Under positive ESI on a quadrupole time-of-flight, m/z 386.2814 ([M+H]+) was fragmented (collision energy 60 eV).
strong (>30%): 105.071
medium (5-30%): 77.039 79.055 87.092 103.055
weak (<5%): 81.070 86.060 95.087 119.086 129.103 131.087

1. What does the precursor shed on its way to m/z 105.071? C15H27N3O2
2. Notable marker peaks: 77.039 = phenyl
3. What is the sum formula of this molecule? C23H35N3O2
4. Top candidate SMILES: CC(=O)N1CCN(C(=O)C(C)NCC2(c3cccc(C)c3)CCCCC2)CC1
